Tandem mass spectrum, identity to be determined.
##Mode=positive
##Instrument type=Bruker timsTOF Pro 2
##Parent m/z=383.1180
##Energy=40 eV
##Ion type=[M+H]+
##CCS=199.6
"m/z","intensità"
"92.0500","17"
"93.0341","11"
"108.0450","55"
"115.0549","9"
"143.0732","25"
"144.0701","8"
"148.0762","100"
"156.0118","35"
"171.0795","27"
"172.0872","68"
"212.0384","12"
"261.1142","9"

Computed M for [M+H]+: 383.1180 - 1.0073 = 382.1107
Formula: C19H18N4O3S, +2.0 ppm, RDBE 13 (one of 152 candidates at 10 ppm).
Subformula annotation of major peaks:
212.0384 C9H10NO3S+, loss of C10H9N3
172.0872 C10H10N3+, loss of C9H9NO3S
156.0118 C6H6NO2S+, loss of C13H13N3O
148.0762 C9H10NO+, loss of C10H9N3O2S
92.0500 C6H6N+, loss of C13H13N3O3S
Note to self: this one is CCC(=O)Nc1ccc(S(=O)(=O)Nc2ccc(-c3ccccc3)nn2)cc1, C19H18N4O3S.
